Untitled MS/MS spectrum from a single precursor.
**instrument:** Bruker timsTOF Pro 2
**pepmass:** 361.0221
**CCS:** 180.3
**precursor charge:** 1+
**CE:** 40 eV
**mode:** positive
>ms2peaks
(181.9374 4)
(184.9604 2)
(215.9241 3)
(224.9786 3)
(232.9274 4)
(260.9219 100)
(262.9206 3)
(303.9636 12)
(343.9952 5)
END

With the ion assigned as [M+H]+, the free molecule has mass 361.0221 - 1.0073 = 360.0148.
Elemental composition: C13H17BrN2O3S, +1.4 ppm, RDBE 6.
The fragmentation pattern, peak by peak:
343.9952 C13H15BrNO3S+, loss of ammonia (H3N)
303.9636 C10H11BrNO3S+, loss of C3H7N
260.9219 C8H6BrO3S+, loss of C5H12N2
232.9274 C7H6BrO2S+, loss of C6H12N2O
215.9241 C7H5BrOS+, loss of C6H13N2O2
181.9374 C7H3BrO+, loss of C6H15N2O2S
Fragmentation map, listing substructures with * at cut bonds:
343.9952 *CCN(CC(*)C)C(=O)c1ccc(Br)c(S(C)(=O)=O)c1
260.9219 *C(=O)c1ccc(Br)c(S(C)(=O)=O)c1
232.9274 *c1ccc(Br)c(S(C)(=O)=O)c1
181.9374 *C(=O)c1ccc(Br)c(*)c1
Correct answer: CC1CN(C(=O)c2ccc(Br)c(S(C)(=O)=O)c2)CCN1 with formula C13H17BrN2O3S
Alternative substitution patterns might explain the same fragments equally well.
